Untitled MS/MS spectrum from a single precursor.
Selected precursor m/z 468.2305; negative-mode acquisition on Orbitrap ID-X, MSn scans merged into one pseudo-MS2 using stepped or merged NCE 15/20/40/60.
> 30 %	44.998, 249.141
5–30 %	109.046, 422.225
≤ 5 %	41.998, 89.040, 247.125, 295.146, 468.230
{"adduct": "[M+HCOO]-", "formula": "C25H30FN3O2", "smiles": "Cc1ccc(CNC(=O)C2CCN(C(=O)NC3CC(c4ccccc4)C3)CC2)cc1F"}
